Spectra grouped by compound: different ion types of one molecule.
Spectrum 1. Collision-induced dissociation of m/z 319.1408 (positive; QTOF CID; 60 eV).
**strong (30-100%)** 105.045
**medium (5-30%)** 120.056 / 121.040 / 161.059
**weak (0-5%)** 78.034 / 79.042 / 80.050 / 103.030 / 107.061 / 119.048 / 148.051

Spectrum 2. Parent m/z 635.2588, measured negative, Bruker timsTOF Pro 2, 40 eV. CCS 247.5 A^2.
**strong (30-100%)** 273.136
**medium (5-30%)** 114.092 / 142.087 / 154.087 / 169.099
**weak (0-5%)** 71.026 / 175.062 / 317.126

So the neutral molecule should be 318.1335 from 319.1408 as [M+H]+; 318.1330 from 635.2588 as [2M-H]-.
Which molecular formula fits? C15H18N4O4. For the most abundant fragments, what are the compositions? from the [2M-H]- precursor, 273.136 C14H17N4O2-; 154.087 C8H12NO2-; 142.087 C7H12NO2-; 114.092 C6H12NO-. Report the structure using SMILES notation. CC(C)(C)C(C(=O)O)C(=O)NCc1nc(-c2ccncc2)no1.
